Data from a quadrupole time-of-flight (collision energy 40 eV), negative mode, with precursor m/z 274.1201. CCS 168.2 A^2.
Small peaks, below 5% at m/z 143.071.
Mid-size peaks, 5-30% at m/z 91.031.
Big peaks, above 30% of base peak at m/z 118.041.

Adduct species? [M-H]-. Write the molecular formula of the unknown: C14H17N3O3. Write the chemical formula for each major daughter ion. 118.041 C6H4N3-; 91.031 C5H3N2-. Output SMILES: N#Cc1ccnc(NCC(C(=O)O)C2CCOCC2)c1.
